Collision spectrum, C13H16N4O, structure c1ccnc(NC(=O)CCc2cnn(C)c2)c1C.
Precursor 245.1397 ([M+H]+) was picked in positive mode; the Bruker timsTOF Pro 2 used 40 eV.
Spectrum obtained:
30-100%: [92.050 [C6H6N+] 95.061 [C5H7N2+] 109.077 [C6H9N2+]]
0-5%: [137.072 [C7H9N2O+]]
